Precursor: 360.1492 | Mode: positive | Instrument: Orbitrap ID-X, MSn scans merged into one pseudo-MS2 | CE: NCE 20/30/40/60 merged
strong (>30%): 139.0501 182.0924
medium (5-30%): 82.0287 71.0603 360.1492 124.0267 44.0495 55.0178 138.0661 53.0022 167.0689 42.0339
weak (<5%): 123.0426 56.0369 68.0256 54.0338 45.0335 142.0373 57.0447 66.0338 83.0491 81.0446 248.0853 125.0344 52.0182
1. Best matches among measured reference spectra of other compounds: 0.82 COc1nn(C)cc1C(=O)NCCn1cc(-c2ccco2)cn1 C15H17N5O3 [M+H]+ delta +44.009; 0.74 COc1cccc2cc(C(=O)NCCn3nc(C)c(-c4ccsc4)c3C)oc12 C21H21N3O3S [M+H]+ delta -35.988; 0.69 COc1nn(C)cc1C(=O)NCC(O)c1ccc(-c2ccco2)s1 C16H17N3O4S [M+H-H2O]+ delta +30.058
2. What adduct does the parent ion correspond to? [M+H]+
3. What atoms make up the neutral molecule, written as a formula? C17H21N5O2S
4. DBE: 10
5. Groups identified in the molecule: amide; methoxy; thiophene; pyrazole
6. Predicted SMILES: Cc1c(-c2cccs2)c(C)nn1CCNC(=O)c1cn(C)nc1OC
